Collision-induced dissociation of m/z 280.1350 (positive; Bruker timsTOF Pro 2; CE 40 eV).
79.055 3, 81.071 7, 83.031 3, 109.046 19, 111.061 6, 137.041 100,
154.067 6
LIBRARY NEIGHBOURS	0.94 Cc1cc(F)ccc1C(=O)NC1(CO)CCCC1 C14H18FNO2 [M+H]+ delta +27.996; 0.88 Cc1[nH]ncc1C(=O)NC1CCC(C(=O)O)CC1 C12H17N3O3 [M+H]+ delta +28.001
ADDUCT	[M+H]+
CANDIDATE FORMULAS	C15H18FNO3 (+2.3 ppm), C13H20F3NS (+3.1 ppm), C11H17N7S (+4.0 ppm), C10H18F5NO2 (+7.0 ppm), C8H21N7S2 (-8.1 ppm); 18 CHNOPSFCl formulas within 10 ppm
FORMULA	C15H18FNO3
PRECURSOR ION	C15H19FNO3+
FRAGMENTS	154.067 C8H9FNO+; 137.041 C8H6FO+; 111.061 C7H8F+; 109.046 C7H6F+; 81.071 C6H9+
SMILES	Cc1ccc(F)c(C(=O)NC2CCC(C(=O)O)CC2)c1
